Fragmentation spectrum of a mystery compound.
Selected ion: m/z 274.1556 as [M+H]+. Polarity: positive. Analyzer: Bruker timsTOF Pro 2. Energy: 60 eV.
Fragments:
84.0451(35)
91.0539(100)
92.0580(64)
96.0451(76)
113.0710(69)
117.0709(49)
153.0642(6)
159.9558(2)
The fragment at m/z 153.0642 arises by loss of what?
C8H11N
Characteristic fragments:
91.0539 = benzyl/tropylium
Top-ranked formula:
C15H19N3O2
What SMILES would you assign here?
c1cccc(CCNC(=O)NCc2cc(C)on2)c1C
